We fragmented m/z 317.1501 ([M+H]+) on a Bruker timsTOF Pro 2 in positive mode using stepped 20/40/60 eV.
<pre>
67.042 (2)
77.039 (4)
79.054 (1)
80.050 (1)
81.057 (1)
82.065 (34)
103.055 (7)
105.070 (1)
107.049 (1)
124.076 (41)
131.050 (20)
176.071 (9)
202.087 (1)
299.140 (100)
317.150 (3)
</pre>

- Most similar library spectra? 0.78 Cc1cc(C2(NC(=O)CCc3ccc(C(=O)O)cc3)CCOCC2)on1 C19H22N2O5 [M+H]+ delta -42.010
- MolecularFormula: C17H20N2O4
- Assign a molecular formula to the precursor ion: C17H21N2O4+
- Any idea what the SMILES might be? Cc1noc(C)c1C(C)NC(=O)CCc1ccc(C(=O)O)cc1
